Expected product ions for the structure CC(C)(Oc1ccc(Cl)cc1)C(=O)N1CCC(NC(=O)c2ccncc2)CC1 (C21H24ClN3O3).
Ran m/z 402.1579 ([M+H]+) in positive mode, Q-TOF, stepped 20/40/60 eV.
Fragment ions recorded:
402.159	475	C21H25ClN3O3+
274.155	853	C15H20N3O2+
246.160	142	C14H20N3O+
206.129	49	C11H16N3O+
189.103	35
169.042	104	C9H10ClO+
153.115	66	C9H15NO+
152.108	102	C9H14NO+
123.056	999	C6H7N2O+
106.030	43	C6H4NO+
95.061	56	C5H7N2+
84.081	57	C5H10N+
82.065	340	C5H8N+
80.050	112	C5H6N+
69.034	48	C4H5O+
